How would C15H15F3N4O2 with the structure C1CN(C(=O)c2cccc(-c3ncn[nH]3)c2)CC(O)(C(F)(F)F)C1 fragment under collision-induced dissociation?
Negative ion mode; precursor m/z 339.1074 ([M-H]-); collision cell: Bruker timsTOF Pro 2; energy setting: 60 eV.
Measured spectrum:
68.996 / 14 CF3-, 143.050 / 100 C10H7O-, 144.057 / 35 C8H6N3-, 169.051 / 9 C9H5N4-, 170.061 / 5, 172.051 / 6 C9H6N3O-, 186.068 / 23 C10H8N3O-, 197.044 / 9, 197.050 / 5, 197.059 / 5, 199.063 / 14, 269.106 / 33 C14H13N4O2-
